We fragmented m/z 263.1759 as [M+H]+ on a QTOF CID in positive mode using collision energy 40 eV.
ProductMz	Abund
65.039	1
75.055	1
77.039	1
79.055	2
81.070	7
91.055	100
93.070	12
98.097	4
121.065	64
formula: C15H22N2O2
smiles: COc1ccccc1C1(CNC(=O)CN)CCCC1
